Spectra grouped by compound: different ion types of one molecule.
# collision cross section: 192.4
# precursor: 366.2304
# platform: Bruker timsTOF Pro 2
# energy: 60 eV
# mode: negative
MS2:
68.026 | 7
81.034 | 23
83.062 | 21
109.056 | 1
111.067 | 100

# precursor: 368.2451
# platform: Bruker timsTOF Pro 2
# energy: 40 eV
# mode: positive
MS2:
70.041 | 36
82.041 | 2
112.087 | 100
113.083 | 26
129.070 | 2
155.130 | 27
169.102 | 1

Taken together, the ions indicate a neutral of 367.2377 from 366.2304 as [M-H]-; 367.2378 from 368.2451 as [M+H]+.
formula	C21H29N5O
fragments	from the [M+H]+ precursor, 155.130 C7H15N4+, 113.083 C4H9N4+, 112.087 C5H10N3+, 70.041 C2H4N3+
smiles	CC(C)n1cnnc1CN(C)C(=O)NC1C2CCC1Cc1ccccc1C2
